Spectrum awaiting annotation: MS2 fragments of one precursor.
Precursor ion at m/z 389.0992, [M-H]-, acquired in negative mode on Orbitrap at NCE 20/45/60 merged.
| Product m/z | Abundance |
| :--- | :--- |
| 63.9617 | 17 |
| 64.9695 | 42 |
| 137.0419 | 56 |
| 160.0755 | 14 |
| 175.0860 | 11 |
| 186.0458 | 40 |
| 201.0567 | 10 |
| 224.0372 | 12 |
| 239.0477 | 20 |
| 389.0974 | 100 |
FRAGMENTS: 224.0372 C10H10NO3S-, 186.0458 C7H10N2O2S-, 160.0755 C10H10NO-, 137.0419 C8H9S-, 64.9695 HO2S-, 63.9617 O2S-
FORMULA: C19H22N2O3S2
NAME: 4-(2-oxopyrrolidin-1-yl)-N-(4,5,6,7-tetrahydro-1-benzothiophen-3-ylmethyl)benzenesulfonamide
SMILES: O=C1CCCN1c1ccc(S(=O)(=O)NCc2csc3c2CCCC3)cc1
